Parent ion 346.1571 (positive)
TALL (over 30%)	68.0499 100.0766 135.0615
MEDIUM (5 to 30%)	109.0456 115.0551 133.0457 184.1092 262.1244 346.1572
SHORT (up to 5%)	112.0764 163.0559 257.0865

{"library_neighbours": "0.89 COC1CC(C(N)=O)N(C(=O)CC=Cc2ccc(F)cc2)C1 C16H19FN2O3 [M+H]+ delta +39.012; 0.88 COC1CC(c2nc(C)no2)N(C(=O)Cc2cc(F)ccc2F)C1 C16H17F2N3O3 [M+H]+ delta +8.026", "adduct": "[M+H]+", "candidate_formulas": "C10H27N5O4S2 (-1.8 ppm), C18H20FN3O3 (+2.8 ppm), C13H21ClFN7O (+5.2 ppm); 59 CHNOPSFCl formulas within 10 ppm", "formula": "C18H20FN3O3", "diagnostic_ions": "109.0456 = fluorobenzyl", "smiles": "N1(C(=O)CC=Cc2cccc(F)c2)CC(OC)CC1c1nc(C)no1", "instrument": "Bruker timsTOF Pro 2", "collision_energy": "stepped 20/40/60 eV", "ccs": "184.0"}
